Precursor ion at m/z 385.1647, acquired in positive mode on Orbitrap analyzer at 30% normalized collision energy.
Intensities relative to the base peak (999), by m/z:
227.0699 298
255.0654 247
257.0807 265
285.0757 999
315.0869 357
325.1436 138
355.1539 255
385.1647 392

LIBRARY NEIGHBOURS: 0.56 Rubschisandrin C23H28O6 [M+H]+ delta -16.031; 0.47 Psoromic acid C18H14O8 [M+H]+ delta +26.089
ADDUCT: [M+H]+
NEUTRAL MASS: 384.1573
FORMULA: C22H24O6
NP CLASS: Shikimates and Phenylpropanoids; Lignans
SMILES: COc1c2c(cc3c1-c1c(cc4c(c1OC)OCO4)CC(C)C(C)C3)OCO2
NAME: Schizandrin C
